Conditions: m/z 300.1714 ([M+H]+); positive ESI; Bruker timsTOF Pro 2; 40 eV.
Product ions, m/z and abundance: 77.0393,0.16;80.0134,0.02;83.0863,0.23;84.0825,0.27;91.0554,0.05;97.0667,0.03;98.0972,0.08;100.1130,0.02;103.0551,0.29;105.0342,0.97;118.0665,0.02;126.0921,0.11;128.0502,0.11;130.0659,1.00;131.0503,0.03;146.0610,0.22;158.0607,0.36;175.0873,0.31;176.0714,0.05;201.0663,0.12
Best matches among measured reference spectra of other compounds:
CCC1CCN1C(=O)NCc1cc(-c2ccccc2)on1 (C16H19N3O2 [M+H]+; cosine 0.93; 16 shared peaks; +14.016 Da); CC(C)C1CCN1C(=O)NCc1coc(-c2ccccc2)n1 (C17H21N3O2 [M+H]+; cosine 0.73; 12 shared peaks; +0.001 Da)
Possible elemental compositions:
C14H22FN3O3 (-1.3 ppm), C17H21N3O2 (+2.5 ppm), C12H27FNO4P (-6.9 ppm); 22 CHNOPSFCl formulas within 10 ppm
Which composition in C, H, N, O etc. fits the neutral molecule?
C17H21N3O2
Which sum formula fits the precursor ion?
C17H22N3O2+
MS2 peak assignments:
175.0873 C10H11N2O+; 158.0607 C10H8NO+; 130.0659 C9H8N+
Which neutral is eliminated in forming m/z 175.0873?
C7H11NO
What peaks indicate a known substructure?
77.0393 = phenyl
Proposed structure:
c1ccccc1-c1cc(CNC(=O)N2CCC2C(C)C)no1
